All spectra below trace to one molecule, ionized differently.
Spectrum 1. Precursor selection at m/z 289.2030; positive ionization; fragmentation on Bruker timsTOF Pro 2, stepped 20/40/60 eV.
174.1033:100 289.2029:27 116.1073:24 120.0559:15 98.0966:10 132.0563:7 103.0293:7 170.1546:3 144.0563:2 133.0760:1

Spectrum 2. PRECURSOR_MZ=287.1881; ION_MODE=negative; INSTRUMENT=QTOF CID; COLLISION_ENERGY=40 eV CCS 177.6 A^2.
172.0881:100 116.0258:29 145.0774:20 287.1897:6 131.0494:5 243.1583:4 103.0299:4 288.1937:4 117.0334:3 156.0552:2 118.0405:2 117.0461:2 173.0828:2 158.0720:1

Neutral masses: 288.1957 from 289.2030 as [M+H]+, 288.1954 from 287.1881 as [M-H]-.
FORMULA	C16H24N4O
FRAGMENTS	from the [M+H]+ precursor, 174.1033 C10H12N3+; 132.0563 C7H6N3+; 120.0559 C6H6N3+; 116.1073 C6H14NO+; 98.0966 C6H12N+
SMILES	CC1CN(C(C)(C)CNc2ccc(C#N)cn2)CC(C)O1
